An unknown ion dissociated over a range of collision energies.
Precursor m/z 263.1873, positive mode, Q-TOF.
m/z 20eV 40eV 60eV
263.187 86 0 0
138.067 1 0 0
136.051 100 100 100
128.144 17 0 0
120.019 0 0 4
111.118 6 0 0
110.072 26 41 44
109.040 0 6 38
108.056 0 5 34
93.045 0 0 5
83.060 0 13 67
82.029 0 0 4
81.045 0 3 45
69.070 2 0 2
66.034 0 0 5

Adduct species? [M+H]+. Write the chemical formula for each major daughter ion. 136.051 C6H6N3O+, 128.144 C8H18N+, 110.072 C5H8N3+, 108.056 C5H6N3+, 83.060 C4H7N2+, 81.045 C4H5N2+. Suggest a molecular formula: C14H22N4O. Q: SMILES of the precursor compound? Cc1ncc(NC(=O)NCC2CCCCCC2)cn1.
